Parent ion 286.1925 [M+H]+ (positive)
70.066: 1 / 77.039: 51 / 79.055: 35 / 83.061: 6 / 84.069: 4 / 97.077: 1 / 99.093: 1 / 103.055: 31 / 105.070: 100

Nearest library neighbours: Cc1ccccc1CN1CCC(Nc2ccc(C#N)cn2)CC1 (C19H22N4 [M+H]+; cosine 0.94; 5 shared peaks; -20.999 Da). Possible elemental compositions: C9H25ClFN7 (+2.9 ppm), C17H23N3O (+3.9 ppm), C12H23F4N3 (+8.5 ppm); 11 CHNOPSFCl formulas within 10 ppm. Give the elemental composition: C17H23N3O. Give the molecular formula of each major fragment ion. 105.070 C8H9+, 103.055 C8H7+, 83.061 C4H7N2+, 79.055 C6H7+, 77.039 C6H5+. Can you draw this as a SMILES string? Cc1cc(CN2CCN(Cc3ccccc3C)CC2)no1. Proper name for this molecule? 1-[(5-methyl-1,2-oxazol-3-yl)methyl]-4-[(2-methylphenyl)methyl]piperazine. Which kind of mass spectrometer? Bruker timsTOF Pro 2. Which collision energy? 60 eV.
